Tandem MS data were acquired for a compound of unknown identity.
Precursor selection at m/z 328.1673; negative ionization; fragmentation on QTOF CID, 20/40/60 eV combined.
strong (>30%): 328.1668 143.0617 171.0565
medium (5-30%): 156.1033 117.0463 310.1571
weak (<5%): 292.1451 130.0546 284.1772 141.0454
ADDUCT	[M-H]-
FORMULA	C18H23N3O3
SMILES	O=C(O)CCC1CCCN(C(=O)CCc2nc3ccccc3[nH]2)C1
NAME	3-{1-[3-(1H-1,3-benzodiazol-2-yl)propanoyl]piperidin-3-yl}propanoic acid
